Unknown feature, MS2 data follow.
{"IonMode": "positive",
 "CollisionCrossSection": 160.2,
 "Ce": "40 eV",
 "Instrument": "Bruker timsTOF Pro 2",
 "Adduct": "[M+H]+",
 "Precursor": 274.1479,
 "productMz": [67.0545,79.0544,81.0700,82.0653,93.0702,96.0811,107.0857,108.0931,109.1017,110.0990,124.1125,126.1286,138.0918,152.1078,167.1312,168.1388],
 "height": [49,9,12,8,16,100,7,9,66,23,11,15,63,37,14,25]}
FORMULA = C13H23NO3S
SMILES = CC(C)S(=O)(=O)CC(=O)N1CCCC2CCCC21
